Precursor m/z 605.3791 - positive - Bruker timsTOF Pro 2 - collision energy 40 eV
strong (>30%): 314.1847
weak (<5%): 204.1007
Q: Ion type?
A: [2M+Na]+
Q: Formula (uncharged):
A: C16H25N3O2
Q: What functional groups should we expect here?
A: amide
Q: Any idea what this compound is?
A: 1-(azepan-1-yl)-3-(3-cyclopentyl-1,2,4-oxadiazol-5-yl)propan-1-one
Q: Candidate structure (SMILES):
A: C1CCCCN(C(=O)CCc2nc(C3CCCC3)no2)C1
